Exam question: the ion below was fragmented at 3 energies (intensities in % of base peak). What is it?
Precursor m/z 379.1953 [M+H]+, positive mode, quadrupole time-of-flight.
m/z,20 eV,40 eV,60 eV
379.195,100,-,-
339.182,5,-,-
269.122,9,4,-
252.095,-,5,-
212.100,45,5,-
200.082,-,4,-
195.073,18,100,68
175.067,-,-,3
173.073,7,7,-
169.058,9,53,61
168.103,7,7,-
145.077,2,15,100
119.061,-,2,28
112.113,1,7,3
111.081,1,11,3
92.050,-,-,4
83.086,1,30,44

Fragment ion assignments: 212.100 C10H12F2N3+; 195.073 C10H9F2N2+; 169.058 C8H7F2N2+; 111.081 C7H11O+; 83.086 C6H11+. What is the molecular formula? C19H24F2N4O2. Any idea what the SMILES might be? CC(NC(=O)CNC(=O)C1CCCCC1)c1nc2ccccc2n1C(F)F.
